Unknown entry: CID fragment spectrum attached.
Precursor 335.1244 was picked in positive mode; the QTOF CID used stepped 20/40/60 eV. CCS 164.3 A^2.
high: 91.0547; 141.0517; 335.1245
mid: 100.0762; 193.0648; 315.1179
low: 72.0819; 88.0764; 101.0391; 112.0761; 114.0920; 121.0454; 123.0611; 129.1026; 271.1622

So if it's [M+H]+, the molecule itself is 335.1244 - 1.0073 = 334.1171 Da.
formula_candidates=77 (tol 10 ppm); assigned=C14H20F2N2O3S; error=+2.6 ppm; rdbe=5
Main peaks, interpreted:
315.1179 C14H20FN2O3S+, loss of hydrogen fluoride (FH)
141.0517 C8H7F2+, loss of C6H14N2O3S
114.0920 C6H12NO+, loss of C8H9F2NO2S
101.0391 C8H5+, loss of C6H16F2N2O3S
100.0762 C5H10NO+, loss of C9H11F2NO2S; methylene-morpholinium
91.0547 C7H7+, loss of C7H14F2N2O3S; benzyl/tropylium
Possible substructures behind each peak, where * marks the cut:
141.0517 *Cc1ccc(C(F)F)cc1
114.0920 *CC1CN(C)CCO1
100.0762 *C1CN(C)CCO1
91.0547 *Cc1ccc(*)cc1
The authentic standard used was 1-[4-(difluoromethyl)phenyl]-N-[(4-methylmorpholin-2-yl)methyl]methanesulfonamide, C14H20F2N2O3S, SMILES CN1CCOC(CNS(=O)(=O)Cc2ccc(C(F)F)cc2)C1.
